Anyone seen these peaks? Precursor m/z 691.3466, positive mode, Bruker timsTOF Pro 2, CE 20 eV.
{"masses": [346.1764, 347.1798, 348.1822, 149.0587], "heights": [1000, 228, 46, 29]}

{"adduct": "[2M+H]+", "formula": "C18H23N3O4", "groups": "amide, methoxy, benzene ring, morpholine", "smiles": "COc1cc(C(=O)N2CCOCC2c2noc(C(C)C)n2)ccc1C"}
